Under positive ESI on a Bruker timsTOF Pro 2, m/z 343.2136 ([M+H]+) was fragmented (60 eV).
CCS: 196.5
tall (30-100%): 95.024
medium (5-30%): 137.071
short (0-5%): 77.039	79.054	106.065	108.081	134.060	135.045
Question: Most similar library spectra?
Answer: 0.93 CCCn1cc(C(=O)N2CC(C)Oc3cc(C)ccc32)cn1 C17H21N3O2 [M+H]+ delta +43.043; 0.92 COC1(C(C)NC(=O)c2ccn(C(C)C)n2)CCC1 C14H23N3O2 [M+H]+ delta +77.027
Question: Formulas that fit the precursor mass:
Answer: C10H28FN8O2P (+1.9 ppm), C19H26N4O2 (+2.2 ppm), C17H31N2O3P (-2.6 ppm), C12H23FN10O (+6.7 ppm), C13H31ClN4O4 (+8.6 ppm); 33 CHNOPSFCl formulas within 10 ppm
Question: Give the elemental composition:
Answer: C19H26N4O2
Question: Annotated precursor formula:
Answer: C19H27N4O2+
Question: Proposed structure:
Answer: CCC(C)NC(=O)c1ccc(NC(=O)c2ccn(C(C)C)n2)c(C)c1
